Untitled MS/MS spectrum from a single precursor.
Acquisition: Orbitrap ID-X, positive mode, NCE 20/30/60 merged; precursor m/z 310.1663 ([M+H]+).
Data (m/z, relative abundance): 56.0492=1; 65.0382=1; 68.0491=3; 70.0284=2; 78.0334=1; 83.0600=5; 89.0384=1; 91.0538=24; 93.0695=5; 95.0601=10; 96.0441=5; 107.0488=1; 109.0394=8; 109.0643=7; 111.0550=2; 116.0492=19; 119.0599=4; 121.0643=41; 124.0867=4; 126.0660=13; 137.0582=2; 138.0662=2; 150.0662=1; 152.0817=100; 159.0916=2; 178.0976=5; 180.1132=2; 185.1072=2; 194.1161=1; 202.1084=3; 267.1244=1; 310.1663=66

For [M+H]+ the neutral molecule weighs 310.1663 - 1.0073 = 309.1590.
10 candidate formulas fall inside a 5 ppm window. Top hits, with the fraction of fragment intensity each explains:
C17H19N5O +0.2 ppm, 100%
C9H21ClFN9 -0.7 ppm, 54%
C14H20FN5O2 -3.5 ppm, 100%
Candidate C17H19N5O preferred (+0.2 ppm, RDBE 11); candidates such as C14H20FN5O2 achieve the same coverage only with more heteroatom kinds.
Breaking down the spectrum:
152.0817 C7H10N3O+, loss of C10H10N2
126.0660 C5H8N3O+, loss of C12H12N2
116.0492 C8H6N+, loss of C9H14N4O
95.0601 C5H7N2+, loss of C12H13N3O
91.0538 C7H7+, loss of C10H13N5O; benzyl/tropylium
Compound: 4-{[4-(4-methoxypyrimidin-2-yl)piperazin-1-yl]methyl}benzonitrile. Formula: C17H19N5O. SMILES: COc1ccnc(N2CCN(Cc3ccc(C#N)cc3)CC2)n1.
